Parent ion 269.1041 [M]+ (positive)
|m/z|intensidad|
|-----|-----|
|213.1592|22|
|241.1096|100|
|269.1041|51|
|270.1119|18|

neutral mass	269.1052
candidate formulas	C8H19N3O5S (+0.4 ppm), C16H15NO3 (-2.0 ppm), C11H15F4NO2 (+2.8 ppm); 12 CHNOPSFCl formulas within 5 ppm
formula	C16H15NO3
class	Phenylpropanoids and polyketides / Coumarins and derivatives
groups	aldehyde, aniline nitrogen, benzene ring
smiles	O=Cc1cc2cc3c4c(c2oc1=O)CCCN4CCC3
instrument	Orbitrap ID-X
collision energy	NCE 20
